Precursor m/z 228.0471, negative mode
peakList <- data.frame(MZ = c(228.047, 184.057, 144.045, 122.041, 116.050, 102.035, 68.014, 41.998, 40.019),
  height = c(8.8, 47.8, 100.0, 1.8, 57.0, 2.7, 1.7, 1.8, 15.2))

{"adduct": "[M-H]-", "candidate_formulas": "C5H10ClF2N5O (+0.8 ppm), C7H16ClNO3S (+1.9 ppm), C13H8FNO2 (+2.1 ppm), C10H9F2NO3 (-2.9 ppm); 10 CHNOPSFCl formulas within 5 ppm", "formula": "C10H9F2NO3", "fragments": "184.057 C9H8F2NO-, 144.045 C9H6NO-, 116.050 C8H6N-", "smiles": "CC(=O)Nc1ccccc1C(F)(F)C(=O)O", "name": "2-(2-acetamidophenyl)-2,2-difluoroacetic acid", "instrument": "Orbitrap ID-X, MSn scans merged into one pseudo-MS2", "collision_energy": "stepped or merged NCE 15/20/40/60"}
